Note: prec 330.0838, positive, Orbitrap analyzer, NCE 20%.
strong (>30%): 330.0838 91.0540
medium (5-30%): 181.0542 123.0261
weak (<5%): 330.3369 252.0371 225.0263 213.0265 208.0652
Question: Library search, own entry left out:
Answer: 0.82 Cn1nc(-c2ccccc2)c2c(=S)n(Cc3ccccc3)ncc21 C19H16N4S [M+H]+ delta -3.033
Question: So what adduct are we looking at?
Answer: [M+H]+
Question: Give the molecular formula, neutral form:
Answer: C15H15N5S2
Question: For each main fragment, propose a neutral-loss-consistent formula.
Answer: 123.0261 C7H7S+, 91.0540 C7H7+
Question: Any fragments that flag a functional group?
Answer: 91.0540 = benzyl/tropylium
Question: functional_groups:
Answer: thioether; benzene ring; pyrimidine
Question: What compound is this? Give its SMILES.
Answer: CSc1nc(C)cc(-n2cnc(SCc3ccccc3)n2)n1
